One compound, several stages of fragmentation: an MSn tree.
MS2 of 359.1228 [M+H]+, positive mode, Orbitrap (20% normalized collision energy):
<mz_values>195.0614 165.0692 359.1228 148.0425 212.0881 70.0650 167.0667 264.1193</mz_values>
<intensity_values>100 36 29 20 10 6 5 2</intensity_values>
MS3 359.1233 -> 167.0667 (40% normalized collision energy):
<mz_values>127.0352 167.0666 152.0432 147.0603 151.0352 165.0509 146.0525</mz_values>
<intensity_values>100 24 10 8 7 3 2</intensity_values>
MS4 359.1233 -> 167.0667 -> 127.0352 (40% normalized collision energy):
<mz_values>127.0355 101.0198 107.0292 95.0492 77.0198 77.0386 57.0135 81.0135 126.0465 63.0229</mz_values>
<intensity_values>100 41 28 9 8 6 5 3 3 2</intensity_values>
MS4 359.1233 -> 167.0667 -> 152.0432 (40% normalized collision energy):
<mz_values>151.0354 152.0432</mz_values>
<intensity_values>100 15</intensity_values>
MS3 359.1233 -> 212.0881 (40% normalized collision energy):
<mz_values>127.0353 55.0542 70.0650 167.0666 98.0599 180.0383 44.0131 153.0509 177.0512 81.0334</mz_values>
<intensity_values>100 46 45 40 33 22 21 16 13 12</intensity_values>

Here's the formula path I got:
C16H21F2N2O3S+ -(C6H12N2O3S)-> C10H9F2+ -(C3H4)-> C7H5F2+
C16H21F2N2O3S+ -(C6H12N2O3S)-> C10H9F2+ -(CH3)-> C9H6F2+
C16H21F2N2O3S+ -(C5H9NO2S)-> C11H12F2NO+
- Neutral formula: C16H20F2N2O3S
- What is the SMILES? CC1(c2ccc(F)c(F)c2)CC1C(=O)NC1CC(NS(C)(=O)=O)C1
